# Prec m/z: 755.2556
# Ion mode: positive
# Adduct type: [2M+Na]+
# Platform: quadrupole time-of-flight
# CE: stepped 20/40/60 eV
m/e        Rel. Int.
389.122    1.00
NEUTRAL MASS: 366.1328
FORMULA: C19H18N4O4
FRAGMENTS: 389.122 C19H18N4NaO4+
